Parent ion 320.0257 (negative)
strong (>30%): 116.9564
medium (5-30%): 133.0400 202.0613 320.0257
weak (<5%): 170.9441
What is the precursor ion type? [M-H]-. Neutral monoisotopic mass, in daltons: 321.0339. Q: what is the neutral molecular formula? C14H12ClN3O2S. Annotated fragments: 202.0613 C10H8N3O2-; 133.0400 C7H5N2O-; 116.9564 C4H2ClS-. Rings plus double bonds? 10. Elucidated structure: Clc1ccc(C(=O)NCCn2cc(-c3ccoc3)cn2)s1. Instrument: Orbitrap ID-X. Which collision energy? 20% (normalized).
